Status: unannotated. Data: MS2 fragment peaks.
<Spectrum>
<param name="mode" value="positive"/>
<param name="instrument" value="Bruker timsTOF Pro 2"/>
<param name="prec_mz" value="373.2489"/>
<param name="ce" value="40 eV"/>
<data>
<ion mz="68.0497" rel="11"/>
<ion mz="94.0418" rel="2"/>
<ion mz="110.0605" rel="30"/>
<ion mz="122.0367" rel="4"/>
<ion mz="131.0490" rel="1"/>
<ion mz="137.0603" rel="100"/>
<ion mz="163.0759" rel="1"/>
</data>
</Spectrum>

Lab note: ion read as [M+H]+, so M = 373.2489 - 1.0073 = 372.2416 Da.
Accurate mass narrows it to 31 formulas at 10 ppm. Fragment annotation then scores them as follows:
C22H32N2O3 +0.9 ppm, 100%
C15H32N8OS -1.0 ppm, 99%
C16H33N6O2P +3.7 ppm, 100%
C18H28N8O +8.1 ppm, 100%
Explained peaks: C22H32N2O3 ties C18H28N8O. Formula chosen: C22H32N2O3 (+0.9 ppm, RDBE 8).
With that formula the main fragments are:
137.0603 C8H9O2+, loss of C14H24N2O
122.0367 C7H6O2+, loss of C15H27N2O
110.0605 C6H8NO+, loss of C16H25NO2
68.0497 C4H6N+, loss of C18H27NO3
Fragment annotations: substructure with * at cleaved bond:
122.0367 *Oc1ccc(*)cc1OC
110.0605 *Cc1c(C)noc1C
Annotation: COc1cc(CNC2CCCC(C)C2C)ccc1OCc1c(C)noc1C, C22H32N2O3
